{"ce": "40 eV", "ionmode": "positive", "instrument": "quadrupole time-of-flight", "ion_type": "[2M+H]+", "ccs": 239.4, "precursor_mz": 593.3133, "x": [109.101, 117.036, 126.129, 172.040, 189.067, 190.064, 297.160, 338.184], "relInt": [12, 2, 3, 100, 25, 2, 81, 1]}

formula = C18H20N2O2
fragments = 297.160 C18H21N2O2+, 189.067 C10H9N2O2+, 172.040 C10H6NO2+, 109.101 C8H13+
smiles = c12ccccc1c(C(=O)NCC1(C3CC3)CCC1)c[nH]c2=O
